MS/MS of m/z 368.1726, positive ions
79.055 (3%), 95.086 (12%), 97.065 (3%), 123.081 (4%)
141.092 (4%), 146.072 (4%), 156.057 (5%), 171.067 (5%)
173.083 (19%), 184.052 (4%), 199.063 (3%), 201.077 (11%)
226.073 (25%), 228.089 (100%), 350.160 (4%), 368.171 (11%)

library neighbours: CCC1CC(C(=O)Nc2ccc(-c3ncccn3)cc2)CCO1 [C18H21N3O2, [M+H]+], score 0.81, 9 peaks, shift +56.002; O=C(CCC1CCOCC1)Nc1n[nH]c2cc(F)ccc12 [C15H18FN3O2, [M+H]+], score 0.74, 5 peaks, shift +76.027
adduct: [M+H]+
neutral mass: 367.1644
formula: C19H21N5O3
fragments: 350.160 C19H20N5O2+, 228.089 C11H10N5O+, 226.073 C11H8N5O+, 123.081 C8H11O+, 95.086 C7H11+
rdbe: 12
name: 3-(oxan-4-yl)-N-(4-{4-oxo-1H,4H,5H-pyrazolo[3,4-d]pyrimidin-1-yl}phenyl)propanamide
smiles: O=C(CCC1CCOCC1)Nc1ccc(-n2ncc3c(=O)[nH]cnc32)cc1
instrument: Bruker timsTOF Pro 2
collision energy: 20/40/60 eV combined
ccs: 195.9
